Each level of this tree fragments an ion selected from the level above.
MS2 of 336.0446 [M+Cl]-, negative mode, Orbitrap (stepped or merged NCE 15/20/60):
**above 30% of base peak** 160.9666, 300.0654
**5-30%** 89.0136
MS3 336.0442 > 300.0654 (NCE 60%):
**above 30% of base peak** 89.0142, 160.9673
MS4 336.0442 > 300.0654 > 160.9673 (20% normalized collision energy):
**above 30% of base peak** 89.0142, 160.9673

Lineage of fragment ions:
C13H17Cl3N3O- -(ClH)-> C13H16Cl2N3O- -(C8H13NO)-> C5H3Cl2N2-
Give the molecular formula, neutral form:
C13H17Cl2N3O
Structure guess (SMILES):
O=C(Nc1cc(Cl)nc(Cl)c1)NC1CCCCCC1
Which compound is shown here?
N-cycloheptyl-N'-(2,6-dichloro-4-pyridinyl)urea
